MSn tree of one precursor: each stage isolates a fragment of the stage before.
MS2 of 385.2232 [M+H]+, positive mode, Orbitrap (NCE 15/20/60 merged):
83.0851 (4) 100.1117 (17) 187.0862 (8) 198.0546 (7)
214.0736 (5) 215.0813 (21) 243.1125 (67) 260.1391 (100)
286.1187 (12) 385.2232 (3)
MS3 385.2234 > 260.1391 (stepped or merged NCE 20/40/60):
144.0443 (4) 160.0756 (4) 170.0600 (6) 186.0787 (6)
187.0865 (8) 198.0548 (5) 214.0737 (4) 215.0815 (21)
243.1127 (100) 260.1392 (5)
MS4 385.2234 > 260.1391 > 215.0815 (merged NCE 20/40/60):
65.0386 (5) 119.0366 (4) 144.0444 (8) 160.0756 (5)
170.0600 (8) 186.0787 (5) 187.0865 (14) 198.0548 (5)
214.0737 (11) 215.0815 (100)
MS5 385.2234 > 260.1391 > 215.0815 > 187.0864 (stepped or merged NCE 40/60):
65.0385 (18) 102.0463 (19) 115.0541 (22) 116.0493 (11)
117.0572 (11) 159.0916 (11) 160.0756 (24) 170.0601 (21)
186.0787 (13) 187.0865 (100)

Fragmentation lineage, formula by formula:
C21H29N4O3+ -(C7H11NO)-> C14H18N3O2+ -(C2H7N)-> C12H11N2O2+ -(CO)-> C11H11N2O+
FORMULA: C21H28N4O3
SMILES: CCOc1ccc(-c2ccc(=O)n(CCNC(=O)NC3CCCCC3)n2)cc1
